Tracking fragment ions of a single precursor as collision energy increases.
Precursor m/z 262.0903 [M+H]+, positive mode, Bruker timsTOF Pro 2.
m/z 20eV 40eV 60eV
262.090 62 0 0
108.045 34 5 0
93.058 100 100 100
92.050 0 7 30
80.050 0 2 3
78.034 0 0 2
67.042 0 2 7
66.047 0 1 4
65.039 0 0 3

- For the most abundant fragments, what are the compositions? 93.058 C6H7N+, 92.050 C6H6N+
- Which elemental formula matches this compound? C14H15NO2S
- Putative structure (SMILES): c1(S(=O)(=O)Cc2ccncc2)ccc(C)c(C)c1
- Name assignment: 4-[(3,4-dimethylbenzenesulfonyl)methyl]pyridine
